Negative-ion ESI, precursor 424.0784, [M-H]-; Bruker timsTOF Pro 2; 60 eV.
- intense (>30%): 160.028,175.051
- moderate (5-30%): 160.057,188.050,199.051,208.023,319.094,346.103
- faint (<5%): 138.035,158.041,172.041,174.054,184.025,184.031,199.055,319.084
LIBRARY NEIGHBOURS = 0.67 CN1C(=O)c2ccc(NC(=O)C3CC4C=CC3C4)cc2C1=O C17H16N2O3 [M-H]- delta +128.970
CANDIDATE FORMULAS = C21H16FN3O4S (+2.6 ppm), C13H20FN5O6S2 (+4.2 ppm), C15H16ClF4N5O3 (-4.9 ppm), C12H20ClN7O6S (-6.5 ppm); 245 CHNOPSFCl formulas within 10 ppm
FORMULA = C21H16FN3O4S
SMILES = Cc1sc(=O)n(CC(=O)Nc2ccc3c(c2)C(=O)N(C)C3=O)c1-c1ccc(F)cc1
